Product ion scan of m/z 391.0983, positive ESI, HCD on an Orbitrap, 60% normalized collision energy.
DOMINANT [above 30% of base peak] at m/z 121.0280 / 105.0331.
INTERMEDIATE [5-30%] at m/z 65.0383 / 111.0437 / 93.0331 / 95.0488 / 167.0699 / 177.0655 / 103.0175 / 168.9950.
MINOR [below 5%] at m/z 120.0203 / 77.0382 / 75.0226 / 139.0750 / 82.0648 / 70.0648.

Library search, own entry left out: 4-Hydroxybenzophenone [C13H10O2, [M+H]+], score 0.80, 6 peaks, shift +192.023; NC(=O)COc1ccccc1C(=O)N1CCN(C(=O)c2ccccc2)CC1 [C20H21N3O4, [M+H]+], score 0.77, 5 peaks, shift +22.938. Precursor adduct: [M+H]+. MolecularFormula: C15H22N2O6S2. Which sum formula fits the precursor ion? C15H23N2O6S2+. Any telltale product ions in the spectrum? 105.0331 = benzoyl, 77.0382 = phenyl. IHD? 6. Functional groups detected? ester; sulfonamide; benzene ring; piperidine. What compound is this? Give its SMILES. CCOC(=O)c1cccc(S(=O)(=O)N2CCCC(NS(C)(=O)=O)C2)c1.
